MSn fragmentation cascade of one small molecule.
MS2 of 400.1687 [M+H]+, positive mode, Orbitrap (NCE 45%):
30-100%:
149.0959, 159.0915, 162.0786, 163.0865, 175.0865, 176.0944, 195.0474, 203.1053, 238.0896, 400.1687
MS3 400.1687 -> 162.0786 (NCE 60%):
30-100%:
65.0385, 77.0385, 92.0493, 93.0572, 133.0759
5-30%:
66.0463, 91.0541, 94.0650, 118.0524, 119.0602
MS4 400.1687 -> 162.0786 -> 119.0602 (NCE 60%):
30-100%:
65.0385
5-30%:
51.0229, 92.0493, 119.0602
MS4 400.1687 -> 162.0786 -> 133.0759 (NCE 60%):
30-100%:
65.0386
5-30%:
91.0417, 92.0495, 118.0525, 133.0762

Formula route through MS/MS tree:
C21H26N3O3S+ -(C12H16NO2S)-> C9H10N2O+ -(C2H3O)-> C7H7N2+
C21H26N3O3S+ -(C12H16NO2S)-> C9H10N2O+ -(CHO)-> C8H9N2+
{"formula": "C21H25N3O3S", "smiles": "c1(-c2c(C)nn(CCNS(=O)(=O)c3ccc4c(c3)CCCC4)c2C)ccco1"}
